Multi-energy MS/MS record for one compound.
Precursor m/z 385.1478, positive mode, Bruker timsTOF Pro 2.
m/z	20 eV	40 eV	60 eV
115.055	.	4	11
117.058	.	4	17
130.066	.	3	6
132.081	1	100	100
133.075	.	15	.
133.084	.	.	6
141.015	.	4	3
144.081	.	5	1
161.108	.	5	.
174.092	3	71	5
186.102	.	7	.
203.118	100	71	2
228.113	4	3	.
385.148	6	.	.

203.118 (C12H15N2O+) rules the low-energy spectrum, and 132.081 (C9H10N+) rules the high-energy one.
{"adduct": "[M+H]+", "fragments": "203.118 C12H15N2O+, 174.092 C11H12NO+, 133.075 C8H9N2+, 132.081 C9H10N+, 115.055 C9H7+", "formula": "C20H18F2N4O2", "smiles": "c1(-c2nc(CN3CCc4c(cccc4NC(C)=O)C3)no2)ccc(F)cc1F", "name": "N-(2-{[5-(2,4-difluorophenyl)-1,2,4-oxadiazol-3-yl]methyl}-1,2,3,4-tetrahydroisoquinolin-5-yl)acetamide"}
